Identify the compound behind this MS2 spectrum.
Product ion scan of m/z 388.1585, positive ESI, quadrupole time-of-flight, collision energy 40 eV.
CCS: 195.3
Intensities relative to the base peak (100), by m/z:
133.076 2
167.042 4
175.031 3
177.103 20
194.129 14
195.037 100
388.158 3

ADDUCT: [M+H]+
NEUTRAL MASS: 387.1507
FORMULA: C19H19F2N5O2
SMILES: O=C(NCc1cccc(N2CCOCC2)n1)c1ccc2[nH]c(C(F)F)nc2c1
NAME: 2-(difluoromethyl)-N-{[6-(morpholin-4-yl)pyridin-2-yl]methyl}-1H-1,3-benzodiazole-5-carboxamide
